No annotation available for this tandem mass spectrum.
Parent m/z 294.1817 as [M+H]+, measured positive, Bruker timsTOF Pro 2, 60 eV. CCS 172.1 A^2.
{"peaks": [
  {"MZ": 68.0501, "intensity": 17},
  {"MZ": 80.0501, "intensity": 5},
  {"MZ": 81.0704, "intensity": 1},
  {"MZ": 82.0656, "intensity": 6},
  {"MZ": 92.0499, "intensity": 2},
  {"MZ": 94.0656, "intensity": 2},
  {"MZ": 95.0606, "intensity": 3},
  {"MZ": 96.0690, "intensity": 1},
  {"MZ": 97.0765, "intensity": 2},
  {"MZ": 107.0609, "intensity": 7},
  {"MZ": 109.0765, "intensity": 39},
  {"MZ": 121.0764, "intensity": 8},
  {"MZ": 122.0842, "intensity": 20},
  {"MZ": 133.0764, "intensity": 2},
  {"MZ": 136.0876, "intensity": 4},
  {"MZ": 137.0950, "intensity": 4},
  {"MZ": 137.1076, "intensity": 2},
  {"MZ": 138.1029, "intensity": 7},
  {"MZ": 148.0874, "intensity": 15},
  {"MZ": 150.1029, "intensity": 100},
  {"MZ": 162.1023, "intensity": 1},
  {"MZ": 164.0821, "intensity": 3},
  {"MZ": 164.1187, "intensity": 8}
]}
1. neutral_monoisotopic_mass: 293.1739
2. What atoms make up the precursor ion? C15H24N3O3+
3. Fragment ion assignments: 164.1187 C9H14N3+; 150.1029 C8H12N3+; 148.0874 C8H10N3+; 122.0842 C7H10N2+; 121.0764 C7H9N2+; 109.0765 C6H9N2+; 107.0609 C6H7N2+; 68.0501 C4H6N+
4. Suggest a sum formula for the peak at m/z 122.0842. C7H10N2+
5. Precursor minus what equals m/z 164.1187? C6H10O3
6. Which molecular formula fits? C15H23N3O3
7. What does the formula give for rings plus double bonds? 6
8. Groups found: carboxylic acid, pyrimidine
9. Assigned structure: Cc1nc(C)c(C)c(NCC(C(=O)O)C2CCOCC2)n1
